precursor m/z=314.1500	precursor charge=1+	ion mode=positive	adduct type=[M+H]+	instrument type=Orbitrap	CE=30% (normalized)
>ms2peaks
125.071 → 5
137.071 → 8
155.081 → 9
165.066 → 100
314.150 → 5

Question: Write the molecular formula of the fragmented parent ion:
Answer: C17H20N3O3+
Question: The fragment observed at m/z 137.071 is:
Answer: C7H9N2O+
Question: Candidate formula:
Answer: C17H19N3O3
Question: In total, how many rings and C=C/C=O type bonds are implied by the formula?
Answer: 10
Question: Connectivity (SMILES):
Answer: Cc1ncn(CC(=O)NCC2COc3ccccc32)c(=O)c1C
